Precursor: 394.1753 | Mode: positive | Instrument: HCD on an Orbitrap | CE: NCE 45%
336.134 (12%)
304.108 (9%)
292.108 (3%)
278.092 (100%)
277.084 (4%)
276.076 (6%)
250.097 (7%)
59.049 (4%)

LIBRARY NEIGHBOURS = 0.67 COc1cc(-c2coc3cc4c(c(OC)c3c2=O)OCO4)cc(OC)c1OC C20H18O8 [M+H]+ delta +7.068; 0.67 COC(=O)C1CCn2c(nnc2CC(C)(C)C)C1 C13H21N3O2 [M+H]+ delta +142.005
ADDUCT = [M+H]+
CANDIDATE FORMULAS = C17H23F4N3O3 (+1.2 ppm), C22H23N3O4 (-2.1 ppm), C13H22F3N9S (+2.4 ppm), C21H26F2NO2P (+2.8 ppm), C11H24F4N7O2P (+3.8 ppm); 44 CHNOPSFCl formulas within 5 ppm
FORMULA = C22H23N3O4
FRAGMENTS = 336.134 C19H18N3O3+, 304.108 C18H14N3O2+, 278.092 C16H12N3O2+, 276.076 C16H10N3O2+, 250.097 C15H12N3O+
CLASS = Diazanaphthalenes / Benzodiazines
GROUPS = methoxy, aniline nitrogen, benzene ring, pyrimidine, alkyne
SMILES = C#Cc1cccc(Nc2ncnc3cc(OCCOC)c(OCCOC)cc23)c1
NAME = Erlotinib
